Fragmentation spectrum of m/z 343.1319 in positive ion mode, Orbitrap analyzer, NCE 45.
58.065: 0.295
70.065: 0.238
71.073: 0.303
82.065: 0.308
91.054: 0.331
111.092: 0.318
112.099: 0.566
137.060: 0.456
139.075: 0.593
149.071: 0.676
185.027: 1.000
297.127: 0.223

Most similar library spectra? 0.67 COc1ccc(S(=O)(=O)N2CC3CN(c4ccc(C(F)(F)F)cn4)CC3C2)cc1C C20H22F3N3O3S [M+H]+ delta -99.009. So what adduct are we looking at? [M+H]+. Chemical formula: C15H22N2O5S. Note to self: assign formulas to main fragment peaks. 185.027 C8H9O3S+, 112.099 C6H12N2+, 111.092 C6H11N2+, 91.054 C7H7+, 82.065 C5H8N+, 71.073 C4H9N+, 70.065 C4H8N+, 58.065 C3H8N+. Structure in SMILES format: COc1ccc(S(=O)(=O)N2CCCN(CC(=O)O)CC2)cc1C.
